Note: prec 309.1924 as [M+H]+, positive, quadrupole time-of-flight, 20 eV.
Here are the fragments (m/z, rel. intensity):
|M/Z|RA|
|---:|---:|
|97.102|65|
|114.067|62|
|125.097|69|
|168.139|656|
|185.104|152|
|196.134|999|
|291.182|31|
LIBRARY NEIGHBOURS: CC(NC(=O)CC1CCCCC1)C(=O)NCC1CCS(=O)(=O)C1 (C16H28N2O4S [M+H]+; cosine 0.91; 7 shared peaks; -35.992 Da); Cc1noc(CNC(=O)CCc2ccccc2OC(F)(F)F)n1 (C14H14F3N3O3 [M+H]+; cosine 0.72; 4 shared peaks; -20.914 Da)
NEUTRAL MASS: 308.1848
FORMULA: C15H24N4O3
FRAGMENTS: 196.134 C11H18NO2+; 185.104 C7H13N4O2+; 168.139 C10H18NO+; 125.097 C8H13O+; 97.102 C7H13+
SMILES: O=C(CC1CCCCC1)NC(C)C(=O)NCc1noc(C)n1
